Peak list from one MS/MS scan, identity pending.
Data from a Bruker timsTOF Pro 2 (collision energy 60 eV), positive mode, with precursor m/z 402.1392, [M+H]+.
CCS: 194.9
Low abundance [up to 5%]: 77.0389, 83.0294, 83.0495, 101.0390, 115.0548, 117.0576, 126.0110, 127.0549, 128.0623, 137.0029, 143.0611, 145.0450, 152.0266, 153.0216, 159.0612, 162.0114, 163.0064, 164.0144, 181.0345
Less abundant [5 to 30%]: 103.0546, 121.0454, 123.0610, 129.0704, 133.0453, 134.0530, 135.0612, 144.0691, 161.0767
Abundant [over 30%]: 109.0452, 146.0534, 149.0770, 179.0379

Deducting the [M+H]+ adduct from the precursor gives 402.1392 - 1.0073 = 401.1319 Da.
Candidates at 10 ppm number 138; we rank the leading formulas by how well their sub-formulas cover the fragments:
C10H22F2N9O2PS -0.9 ppm, 100%
C21H21ClFN3O2 +3.2 ppm, 100%
C18H22ClF2N3O3 +0.4 ppm, 99%
C17H22F2N3O4P +0.8 ppm, 99%
C14H21ClFN9S +1.5 ppm, 99%
C21H21ClFN3O2 or C10H22F2N9O2PS? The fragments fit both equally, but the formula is C21H21ClFN3O2 (+3.2 ppm, RDBE 12).
Fragment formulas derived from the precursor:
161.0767 C11H10F+, loss of C10H12ClN3O2
149.0770 C10H10F+, loss of C11H12ClN3O2
146.0534 C10H7F+, loss of C11H15ClN3O2
135.0612 C9H8F+, loss of C12H14ClN3O2
134.0530 C9H7F+, loss of C12H15ClN3O2
129.0704 C10H9+, loss of C11H13ClFN3O2
123.0610 C8H8F+, loss of C13H14ClN3O2
121.0454 C8H6F+, loss of C13H16ClN3O2
109.0452 C7H6F+, loss of C14H16ClN3O2; fluorobenzyl
The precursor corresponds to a C21H21ClFN3O2 species with structure Cn1c(CNC(=O)C2(c3cccc(F)c3)CCOCC2)nc2cc(Cl)ccc21.
